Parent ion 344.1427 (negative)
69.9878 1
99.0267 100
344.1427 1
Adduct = [M-H]-
Formula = C18H23N3O2S
Groups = amide, benzene ring
Smiles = CCCc1nnsc1C(=O)NCC1(c2ccccc2)CCOCC1
Instrument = Orbitrap ID-X
Collision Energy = NCE 20
